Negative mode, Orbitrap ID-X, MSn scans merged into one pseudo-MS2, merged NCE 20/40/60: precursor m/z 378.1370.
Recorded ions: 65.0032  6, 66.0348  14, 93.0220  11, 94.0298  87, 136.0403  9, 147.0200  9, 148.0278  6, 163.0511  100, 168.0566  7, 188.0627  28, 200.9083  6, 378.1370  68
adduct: [M-H]-
formula: C20H18FN5O2
fragments: 188.0627 C10H7FN3-, 163.0511 C8H7N2O2-, 136.0403 C7H6NO2-, 94.0298 C5H4NO-, 66.0348 C4H4N-
smiles: C(=O)(c1cncc(O)c1)N1CCN(c2ncnc(-c3ccccc3)c2F)CC1
